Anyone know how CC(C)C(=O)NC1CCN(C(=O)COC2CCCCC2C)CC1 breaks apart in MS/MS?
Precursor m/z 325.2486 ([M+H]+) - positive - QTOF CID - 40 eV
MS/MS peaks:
**abundant** 84.0812 142.0870 159.1137
**less abundant** 88.0397 97.1019 229.1560
**low abundance** 69.0707 71.0498 96.0816 124.0765 130.0863 141.1029 171.1487
